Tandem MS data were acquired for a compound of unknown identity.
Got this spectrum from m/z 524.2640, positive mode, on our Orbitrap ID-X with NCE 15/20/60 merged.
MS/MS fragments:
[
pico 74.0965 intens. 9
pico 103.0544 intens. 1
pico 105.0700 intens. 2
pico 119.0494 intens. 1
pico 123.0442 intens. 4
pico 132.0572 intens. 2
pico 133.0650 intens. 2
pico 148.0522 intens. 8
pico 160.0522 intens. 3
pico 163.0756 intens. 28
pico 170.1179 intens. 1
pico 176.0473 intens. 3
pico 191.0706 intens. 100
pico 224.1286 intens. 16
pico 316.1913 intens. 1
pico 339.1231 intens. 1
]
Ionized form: [M+H]+. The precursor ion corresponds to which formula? C30H38NO7+. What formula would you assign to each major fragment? 224.1286 C12H18NO3+, 191.0706 C11H11O3+, 163.0756 C10H11O2+, 148.0522 C9H8O2+, 74.0965 C4H12N+. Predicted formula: C30H37NO7. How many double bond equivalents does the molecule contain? 13. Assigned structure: CCN(CC)C(=O)CC(C)(C(=O)C=Cc1ccc(OC)c(OC)c1)C(=O)C=Cc1ccc(OC)c(OC)c1. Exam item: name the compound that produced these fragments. TML-6.
